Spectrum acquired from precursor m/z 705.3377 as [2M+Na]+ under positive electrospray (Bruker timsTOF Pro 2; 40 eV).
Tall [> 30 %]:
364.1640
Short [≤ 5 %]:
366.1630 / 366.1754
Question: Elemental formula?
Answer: C19H23N3O3
Question: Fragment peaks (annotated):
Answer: 364.1640 C19H23N3NaO3+
Question: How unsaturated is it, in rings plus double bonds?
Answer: 10
